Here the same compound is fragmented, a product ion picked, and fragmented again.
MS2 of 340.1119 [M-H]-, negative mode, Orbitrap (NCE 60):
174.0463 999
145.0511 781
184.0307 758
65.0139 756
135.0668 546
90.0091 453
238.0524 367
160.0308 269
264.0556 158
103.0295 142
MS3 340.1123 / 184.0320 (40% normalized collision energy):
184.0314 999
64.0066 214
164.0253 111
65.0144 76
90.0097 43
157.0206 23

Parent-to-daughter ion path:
C16H12F2N7-, minus C6H9FN4 gives C10H3FN3-
Q: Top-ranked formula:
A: C16H13F2N7
Q: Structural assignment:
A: CCc1nn(-c2cc(Nc3c(F)cccc3F)ncn2)c(N)c1C#N
